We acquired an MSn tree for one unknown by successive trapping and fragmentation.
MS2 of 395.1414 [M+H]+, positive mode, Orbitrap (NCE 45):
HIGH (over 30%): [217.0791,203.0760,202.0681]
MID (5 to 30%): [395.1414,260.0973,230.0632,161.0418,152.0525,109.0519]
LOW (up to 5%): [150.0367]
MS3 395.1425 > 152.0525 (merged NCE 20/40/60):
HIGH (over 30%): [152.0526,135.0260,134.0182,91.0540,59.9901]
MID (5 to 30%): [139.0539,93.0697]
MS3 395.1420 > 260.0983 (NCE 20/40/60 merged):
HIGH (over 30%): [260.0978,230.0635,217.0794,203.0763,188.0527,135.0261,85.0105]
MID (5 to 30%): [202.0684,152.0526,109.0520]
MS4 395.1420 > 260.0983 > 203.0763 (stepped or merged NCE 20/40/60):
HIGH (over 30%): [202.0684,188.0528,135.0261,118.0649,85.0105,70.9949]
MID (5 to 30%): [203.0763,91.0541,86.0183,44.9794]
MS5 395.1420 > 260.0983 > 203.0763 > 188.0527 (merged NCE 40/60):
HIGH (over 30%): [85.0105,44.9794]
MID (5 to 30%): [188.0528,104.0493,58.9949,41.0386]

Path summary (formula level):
C22H23N2O3S+ -(C8H7O2)-> C14H16N2OS+ -(C2H3NO)-> C12H13NS+ -(CH3)-> C11H10NS+
formula	C22H22N2O3S
smiles	c1(C)ccccc1-c1nc(C)c(CNC(=O)COc2ccc(C(C)=O)cc2)s1
